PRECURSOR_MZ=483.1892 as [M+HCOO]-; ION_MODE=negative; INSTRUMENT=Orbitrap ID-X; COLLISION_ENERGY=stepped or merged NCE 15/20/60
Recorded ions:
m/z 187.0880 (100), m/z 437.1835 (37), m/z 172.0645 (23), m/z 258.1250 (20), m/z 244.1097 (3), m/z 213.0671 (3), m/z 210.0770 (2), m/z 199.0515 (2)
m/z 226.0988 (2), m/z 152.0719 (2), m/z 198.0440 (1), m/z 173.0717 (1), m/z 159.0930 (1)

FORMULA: C23H26N4O5
SMILES: O(C)c1cc(NC(=O)Cn2c(=O)c(CCC(=O)NCC)nc3ccccc32)cc(OC)c1
NAME: 3-(4-{[(3,5-DIMETHOXYPHENYL)CARBAMOYL]METHYL}-3-OXO-3,4-DIHYDROQUINOXALIN-2-YL)-N-ETHYLPROPANAMIDE
